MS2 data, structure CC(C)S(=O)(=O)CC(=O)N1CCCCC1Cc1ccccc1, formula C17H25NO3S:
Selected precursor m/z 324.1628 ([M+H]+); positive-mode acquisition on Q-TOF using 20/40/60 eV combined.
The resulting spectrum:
mass=324.1636;height=100[C17H26NO3S+] mass=91.0546;height=83[C7H7+] mass=117.0703;height=58[C9H9+] mass=218.1546;height=44[C14H20NO+] mass=126.0918;height=26[C7H12NO+]
mass=176.1440;height=23[C12H18N+] mass=159.1172;height=22[C12H15+] mass=166.0538;height=19[C5H12NO3S+] mass=129.0705;height=16[C10H9+] mass=115.0547;height=15[C9H7+]
mass=131.0857;height=15[C10H11+] mass=157.1015;height=11[C12H13+] mass=130.0776;height=11[C10H10+] mass=202.1231;height=10[C13H16NO+] mass=84.0810;height=9[C5H10N+]
mass=158.1088;height=9[C12H14+]
